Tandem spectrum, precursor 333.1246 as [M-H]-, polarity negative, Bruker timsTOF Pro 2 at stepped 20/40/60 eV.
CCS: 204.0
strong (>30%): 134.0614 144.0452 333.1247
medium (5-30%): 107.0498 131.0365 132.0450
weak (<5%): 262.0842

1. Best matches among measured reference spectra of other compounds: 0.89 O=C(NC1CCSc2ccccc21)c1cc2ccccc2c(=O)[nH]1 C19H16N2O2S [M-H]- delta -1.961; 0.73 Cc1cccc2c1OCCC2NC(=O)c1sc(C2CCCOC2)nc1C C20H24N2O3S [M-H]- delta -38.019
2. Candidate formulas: C20H18N2O3 (+0.4 ppm), C9H20F2N4O7 (+5.6 ppm), C14H26ClF3OS (-7.8 ppm), C11H25F2N2O3PS (+8.1 ppm), C16H24ClFO4 (-8.5 ppm); 65 CHNOPSFCl formulas within 10 ppm
3. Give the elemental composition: C20H18N2O3
4. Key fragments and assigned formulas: 144.0452 C9H6NO-, 134.0614 C8H8NO-, 132.0450 C8H6NO-
5. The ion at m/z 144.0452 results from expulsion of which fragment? C11H11NO2
6. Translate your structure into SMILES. c12ccccc1c(=O)[nH]cc2C(=O)NC1CCOc2c(C)cccc21
7. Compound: N-[(4R)-8-methyl-3,4-dihydro-2H-1-benzopyran-4-yl]-1-oxo-1,2-dihydroisoquinoline-4-carboxamide
